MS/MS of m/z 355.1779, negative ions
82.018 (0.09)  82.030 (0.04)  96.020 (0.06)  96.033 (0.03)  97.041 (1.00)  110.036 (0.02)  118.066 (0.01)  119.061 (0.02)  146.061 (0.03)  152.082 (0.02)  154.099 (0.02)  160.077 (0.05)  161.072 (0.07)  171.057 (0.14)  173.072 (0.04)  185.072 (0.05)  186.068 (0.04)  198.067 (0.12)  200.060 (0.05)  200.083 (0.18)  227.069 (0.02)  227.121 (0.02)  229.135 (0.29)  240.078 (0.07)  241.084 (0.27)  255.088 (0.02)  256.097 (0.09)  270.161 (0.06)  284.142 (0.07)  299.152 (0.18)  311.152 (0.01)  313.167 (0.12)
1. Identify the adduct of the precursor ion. [M-H]-
2. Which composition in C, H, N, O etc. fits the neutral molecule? C19H24N4O3
3. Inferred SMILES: N1C(=O)CCc2ccc(NC(CCCC)C(=O)Nc3cc(C)on3)cc21
4. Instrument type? Bruker timsTOF Pro 2
5. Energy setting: 40 eV
6. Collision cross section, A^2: 200.1
